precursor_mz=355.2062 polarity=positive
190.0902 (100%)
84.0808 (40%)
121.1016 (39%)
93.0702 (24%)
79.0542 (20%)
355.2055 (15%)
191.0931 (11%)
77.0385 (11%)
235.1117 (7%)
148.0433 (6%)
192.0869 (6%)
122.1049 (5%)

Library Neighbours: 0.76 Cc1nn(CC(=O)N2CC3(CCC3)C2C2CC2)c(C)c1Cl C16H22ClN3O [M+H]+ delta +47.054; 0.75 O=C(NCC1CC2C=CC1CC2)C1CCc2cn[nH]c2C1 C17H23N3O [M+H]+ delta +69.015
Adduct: [M+H]+
Formula: C18H30N2O3S
Fragments: 190.0902 C8H16NO2S+, 121.1016 C9H13+, 93.0702 C7H9+, 84.0808 C5H10N+, 79.0542 C6H7+
Rdbe: 5
Name: 1-cyclopropyl-2-[1-(propane-1-sulfonyl)piperidine-2-carbonyl]-2-azaspiro[3.3]heptane
Smiles: CCCS(=O)(=O)N1CCCCC1C(=O)N1CC2(CCC2)C1C1CC1
Instrument: Bruker timsTOF Pro 2
Collision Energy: 20/40/60 eV combined
Ccs: 182.3
